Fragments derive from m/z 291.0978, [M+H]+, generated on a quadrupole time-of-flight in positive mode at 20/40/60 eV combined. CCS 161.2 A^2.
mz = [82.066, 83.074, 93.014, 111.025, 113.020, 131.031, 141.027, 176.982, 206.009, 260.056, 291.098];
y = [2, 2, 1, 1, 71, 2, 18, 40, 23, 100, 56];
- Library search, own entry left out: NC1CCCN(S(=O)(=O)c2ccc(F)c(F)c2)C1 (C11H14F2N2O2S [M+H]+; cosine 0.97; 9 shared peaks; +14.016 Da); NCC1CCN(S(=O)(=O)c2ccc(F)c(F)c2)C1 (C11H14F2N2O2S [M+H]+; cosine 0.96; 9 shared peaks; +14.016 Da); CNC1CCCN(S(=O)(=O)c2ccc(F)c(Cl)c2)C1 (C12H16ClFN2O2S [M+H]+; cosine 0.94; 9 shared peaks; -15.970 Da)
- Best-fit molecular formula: C12H16F2N2O2S
- Fragment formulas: 260.056 C11H12F2NO2S+, 176.982 C6H3F2O2S+, 113.020 C6H3F2+
- Which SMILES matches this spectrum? CNC1CCCN(S(=O)(=O)c2ccc(F)c(F)c2)C1
- Substance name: 1-(3,4-difluorobenzenesulfonyl)-N-methylpiperidin-3-amine
